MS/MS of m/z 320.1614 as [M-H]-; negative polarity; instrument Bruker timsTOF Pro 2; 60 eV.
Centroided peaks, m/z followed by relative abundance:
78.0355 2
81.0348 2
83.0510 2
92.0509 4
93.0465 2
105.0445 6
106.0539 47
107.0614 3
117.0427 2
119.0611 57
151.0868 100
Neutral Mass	321.1689
Precursor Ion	C16H22N3O4-
Fragments	151.0868 C8H11N2O-; 119.0611 C7H7N2-; 106.0539 C6H6N2-
Formula	C16H23N3O4
Rdbe	7
Groups	amide, lactam, alcohol, methoxy, pyridine
Smiles	N1(CC(=O)Nc2cc(CCOC)ccn2)CCCCC(O)C1=O
Name	2-(3-hydroxy-2-oxoazepan-1-yl)-N-[4-(2-methoxyethyl)pyridin-2-yl]acetamide
